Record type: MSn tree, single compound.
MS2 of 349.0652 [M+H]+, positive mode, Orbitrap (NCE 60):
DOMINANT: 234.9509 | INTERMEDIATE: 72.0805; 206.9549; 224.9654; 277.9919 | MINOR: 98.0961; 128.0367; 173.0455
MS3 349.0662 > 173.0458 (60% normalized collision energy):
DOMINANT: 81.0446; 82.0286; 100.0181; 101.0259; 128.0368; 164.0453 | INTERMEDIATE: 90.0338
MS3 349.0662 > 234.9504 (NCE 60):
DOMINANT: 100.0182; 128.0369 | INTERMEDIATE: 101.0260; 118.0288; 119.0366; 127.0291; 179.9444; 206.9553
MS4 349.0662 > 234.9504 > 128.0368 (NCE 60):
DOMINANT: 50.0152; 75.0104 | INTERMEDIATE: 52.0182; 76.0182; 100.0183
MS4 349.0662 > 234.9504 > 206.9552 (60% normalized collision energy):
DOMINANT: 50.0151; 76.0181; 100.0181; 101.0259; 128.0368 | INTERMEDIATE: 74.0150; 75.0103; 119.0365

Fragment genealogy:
C15H18BrN4O+ -(C6H14N2)-> C9H4BrN2O+ -(CBrO)-> C8H4N2+
C15H18BrN4O+ -(C6H14N2)-> C9H4BrN2O+ -(CO)-> C8H4BrN2+
- Write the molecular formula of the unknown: C15H17BrN4O
- Which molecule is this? 8-bromo-N-[2-(pyrrolidin-1-yl)ethyl]quinoxaline-6-carboxamide
- Give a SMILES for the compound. c1c(C(=O)NCCN2CCCC2)cc2nccnc2c1Br
